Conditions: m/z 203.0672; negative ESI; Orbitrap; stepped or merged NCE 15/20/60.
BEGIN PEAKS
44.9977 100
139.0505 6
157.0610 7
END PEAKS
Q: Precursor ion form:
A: [M+HCOO]-
Q: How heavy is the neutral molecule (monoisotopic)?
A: 158.0691
Q: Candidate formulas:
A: C6H10N2O3 (-0.9 ppm)
Q: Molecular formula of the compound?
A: C6H10N2O3
Q: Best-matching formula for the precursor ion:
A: C7H11N2O5-
Q: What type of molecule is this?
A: Amino acids, peptides, and analogues
Q: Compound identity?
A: oxiracetam
Q: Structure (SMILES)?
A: NC(=O)CN1CC(O)CC1=O
